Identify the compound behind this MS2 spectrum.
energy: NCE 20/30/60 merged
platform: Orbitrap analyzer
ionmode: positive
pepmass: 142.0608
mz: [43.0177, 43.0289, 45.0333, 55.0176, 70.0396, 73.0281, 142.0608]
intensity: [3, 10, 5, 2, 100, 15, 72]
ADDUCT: [M+H]+
NEUTRAL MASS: 141.0538
PRECURSOR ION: C5H8N3O2+
FRAGMENTS: 73.0281 C3H5O2+, 70.0396 C2H4N3+, 45.0333 C2H5O+
FORMULA: C5H7N3O2
RDBE: 4
GROUPS: carboxylic acid
SMILES: O=C(O)CCn1cncn1
